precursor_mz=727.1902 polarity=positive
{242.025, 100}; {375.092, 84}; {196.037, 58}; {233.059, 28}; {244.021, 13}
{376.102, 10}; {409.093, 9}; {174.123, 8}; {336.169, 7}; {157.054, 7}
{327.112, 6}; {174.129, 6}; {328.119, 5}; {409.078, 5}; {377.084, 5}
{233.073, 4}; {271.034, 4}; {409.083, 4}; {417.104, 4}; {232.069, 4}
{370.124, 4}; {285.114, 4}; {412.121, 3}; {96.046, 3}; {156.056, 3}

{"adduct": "[2M+Na]+", "formula": "C18H16N4O2S", "precursor_ion": "C36H32N8NaO4S2+", "fragments": "196.037 C10H7NNaO2+, 156.056 C9H6N3+", "smiles": "O=C(Nc1cccc2cn[nH]c12)C1CSCN1C(=O)c1ccccc1", "name": "3-benzoyl-N-(1H-indazol-7-yl)-1,3-thiazolidine-4-carboxamide", "instrument": "Bruker timsTOF Pro 2", "collision_energy": "60 eV", "ccs": "258.5"}
